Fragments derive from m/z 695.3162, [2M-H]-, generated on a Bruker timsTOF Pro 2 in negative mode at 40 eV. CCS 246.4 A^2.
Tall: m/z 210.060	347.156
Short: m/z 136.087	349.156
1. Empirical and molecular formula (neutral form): C17H24N4O2S
2. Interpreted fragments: 210.060 C10H12NO2S-, 136.087 C7H10N3-
3. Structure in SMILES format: Cc1nnc(C(NS(=O)(=O)c2ccc3c(c2)CCCC3)C(C)C)[nH]1
